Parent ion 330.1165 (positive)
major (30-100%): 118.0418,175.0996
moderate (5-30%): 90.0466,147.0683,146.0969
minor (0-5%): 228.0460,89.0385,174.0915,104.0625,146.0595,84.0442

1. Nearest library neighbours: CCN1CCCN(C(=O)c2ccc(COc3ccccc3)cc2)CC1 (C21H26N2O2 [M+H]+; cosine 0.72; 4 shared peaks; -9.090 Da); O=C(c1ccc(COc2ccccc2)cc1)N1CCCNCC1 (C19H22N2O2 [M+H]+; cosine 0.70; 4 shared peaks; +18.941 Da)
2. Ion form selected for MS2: [M+H]+
3. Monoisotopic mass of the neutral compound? 329.1086
4. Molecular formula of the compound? C18H19NO3S
5. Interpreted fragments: 175.0996 C11H13NO+, 147.0683 C9H9NO+, 146.0969 C10H12N+, 118.0418 C8H6O+, 90.0466 C7H6+
6. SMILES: Cc1ccc(S(=O)(=O)Cc2ccc(C(=O)N3CCC3)cc2)cc1
7. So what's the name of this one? 1-{4-[(4-methylbenzenesulfonyl)methyl]benzoyl}azetidine
8. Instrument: Bruker timsTOF Pro 2
9. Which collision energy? 40 eV
10. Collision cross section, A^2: 186.1
